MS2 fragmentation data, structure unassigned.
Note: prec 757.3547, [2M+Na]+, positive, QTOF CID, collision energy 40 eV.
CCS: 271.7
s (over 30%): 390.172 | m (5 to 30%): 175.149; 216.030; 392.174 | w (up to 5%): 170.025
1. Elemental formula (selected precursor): C38H58N2NaO8S2+
2. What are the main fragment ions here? 390.172 C19H29NNaO4S+; 216.030 C6H11NNaO4S+; 175.149 C13H19+
3. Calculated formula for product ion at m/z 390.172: C19H29NNaO4S+
4. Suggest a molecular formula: C19H29NO4S
5. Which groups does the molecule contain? ester; sulfone; tertiary amine; benzene ring
6. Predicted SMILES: C1CS(=O)(=O)CCN1CC(=O)OCc1c(C)cc(C(C)(C)C)cc1C
